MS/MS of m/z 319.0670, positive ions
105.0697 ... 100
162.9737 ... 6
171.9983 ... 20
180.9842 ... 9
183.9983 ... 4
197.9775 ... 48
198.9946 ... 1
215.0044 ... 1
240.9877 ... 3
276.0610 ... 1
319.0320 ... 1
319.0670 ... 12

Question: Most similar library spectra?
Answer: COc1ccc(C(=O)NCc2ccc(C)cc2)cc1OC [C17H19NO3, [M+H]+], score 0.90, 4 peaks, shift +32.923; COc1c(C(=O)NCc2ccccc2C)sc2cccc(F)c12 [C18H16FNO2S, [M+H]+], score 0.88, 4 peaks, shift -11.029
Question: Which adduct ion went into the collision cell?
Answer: [M+H]+
Question: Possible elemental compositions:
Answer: C13H10N4O6 (-1.0 ppm), C16H15ClN2OS (+1.1 ppm), C13H16ClFN2O2S (-2.5 ppm), C14H11FN4O2S (+3.3 ppm); 37 CHNOPSFCl formulas within 5 ppm
Question: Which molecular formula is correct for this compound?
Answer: C16H15ClN2OS
Question: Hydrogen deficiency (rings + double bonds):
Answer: 10
Question: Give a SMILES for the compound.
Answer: Cc1ccc(CNC(=O)c2cc3sc(Cl)cc3n2C)cc1
Question: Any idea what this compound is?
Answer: GNF-Pf-3298
Question: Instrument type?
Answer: Orbitrap ID-X
Question: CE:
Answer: NCE 20
